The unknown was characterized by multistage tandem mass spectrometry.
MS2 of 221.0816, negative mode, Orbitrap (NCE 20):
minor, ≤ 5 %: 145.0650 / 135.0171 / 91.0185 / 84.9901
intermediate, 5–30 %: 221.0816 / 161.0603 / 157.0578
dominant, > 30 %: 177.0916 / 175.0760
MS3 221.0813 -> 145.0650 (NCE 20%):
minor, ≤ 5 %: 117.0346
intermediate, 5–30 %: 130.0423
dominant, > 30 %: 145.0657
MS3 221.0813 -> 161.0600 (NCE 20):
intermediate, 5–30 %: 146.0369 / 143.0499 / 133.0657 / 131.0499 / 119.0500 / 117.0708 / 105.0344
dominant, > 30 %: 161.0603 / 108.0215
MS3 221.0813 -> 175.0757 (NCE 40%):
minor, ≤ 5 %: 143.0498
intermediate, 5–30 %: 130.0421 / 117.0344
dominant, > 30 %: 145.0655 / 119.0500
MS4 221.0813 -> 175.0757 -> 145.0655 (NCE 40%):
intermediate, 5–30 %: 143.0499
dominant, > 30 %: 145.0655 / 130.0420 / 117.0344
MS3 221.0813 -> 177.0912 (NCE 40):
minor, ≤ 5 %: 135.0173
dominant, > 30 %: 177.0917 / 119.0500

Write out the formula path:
C12H13O4- -(C2H4O3)-> C10H9O-
C12H13O4- -(C2H4O2)-> C10H9O2-
C12H13O4- -(CH2O2)-> C11H11O2- -(CH2O)-> C10H9O-
C12H13O4- -(CO2)-> C11H13O2-
Question: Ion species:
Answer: [M-H]-
Question: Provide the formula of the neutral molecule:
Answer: C12H14O4
Question: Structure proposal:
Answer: C1CC(C(=O)O)(c2ccc(O)cc2)CCO1
Question: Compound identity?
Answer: 4-(4-hydroxyphenyl)oxane-4-carboxylic acid
